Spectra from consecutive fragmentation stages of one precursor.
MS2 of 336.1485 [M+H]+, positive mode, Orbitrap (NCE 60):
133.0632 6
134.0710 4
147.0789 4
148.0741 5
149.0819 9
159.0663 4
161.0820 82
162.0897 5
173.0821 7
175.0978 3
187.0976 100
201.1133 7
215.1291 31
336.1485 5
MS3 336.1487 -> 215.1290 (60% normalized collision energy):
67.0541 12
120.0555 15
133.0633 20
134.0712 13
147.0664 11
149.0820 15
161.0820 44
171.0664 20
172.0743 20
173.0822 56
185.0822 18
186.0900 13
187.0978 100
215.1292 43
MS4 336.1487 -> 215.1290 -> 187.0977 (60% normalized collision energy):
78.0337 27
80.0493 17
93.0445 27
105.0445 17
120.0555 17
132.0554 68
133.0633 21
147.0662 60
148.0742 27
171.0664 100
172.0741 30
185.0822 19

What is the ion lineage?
C15H22N5O2S+ -(C3H7NO2S)-> C12H15N4+ -(C2H4)-> C10H11N4+
{"formula": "C15H21N5O2S", "smiles": "Cn1c(N2CCCC(NS(=O)(=O)C3CC3)C2)nc2cccnc21", "name": "N-(1-{3-methyl-3H-imidazo[4,5-b]pyridin-2-yl}piperidin-3-yl)cyclopropanesulfonamide"}
